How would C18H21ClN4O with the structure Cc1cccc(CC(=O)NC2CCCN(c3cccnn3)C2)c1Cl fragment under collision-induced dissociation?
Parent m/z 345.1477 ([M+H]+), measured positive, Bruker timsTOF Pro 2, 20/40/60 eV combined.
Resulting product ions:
BEGIN PEAKS
345.1483 , 100.0 [C18H22ClN4O+];
162.1032 , 90.0 [C9H12N3+];
179.1296 , 46.6 [C9H15N4+];
108.0559 , 28.6 [C5H6N3+];
139.0313 , 28.5 [C8H8Cl+];
134.0718 , 24.2 [C7H8N3+];
120.0559 , 9.5 [C6H6N3+]
END PEAKS
CCS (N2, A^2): 173.7
